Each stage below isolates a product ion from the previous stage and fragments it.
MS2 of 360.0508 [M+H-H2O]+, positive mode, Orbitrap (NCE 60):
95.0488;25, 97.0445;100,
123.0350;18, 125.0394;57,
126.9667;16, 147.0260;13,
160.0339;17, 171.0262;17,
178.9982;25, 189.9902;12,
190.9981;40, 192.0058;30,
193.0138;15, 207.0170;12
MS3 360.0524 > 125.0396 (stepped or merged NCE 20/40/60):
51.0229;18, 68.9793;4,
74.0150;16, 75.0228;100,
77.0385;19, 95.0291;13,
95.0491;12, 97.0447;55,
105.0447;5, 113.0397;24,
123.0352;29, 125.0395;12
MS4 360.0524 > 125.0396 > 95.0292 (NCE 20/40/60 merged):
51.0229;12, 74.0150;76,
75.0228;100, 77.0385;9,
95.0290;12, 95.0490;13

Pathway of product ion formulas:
C18H15FNO2S2+ -(C11H9NOS2)-> C7H6FO+ -(CH2O)-> C6H4F+
Question: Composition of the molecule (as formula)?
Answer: C18H16FNO3S2
Question: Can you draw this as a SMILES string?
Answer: c1(-c2cccs2)ccc(C(O)CNC(=O)COc2ccccc2F)s1
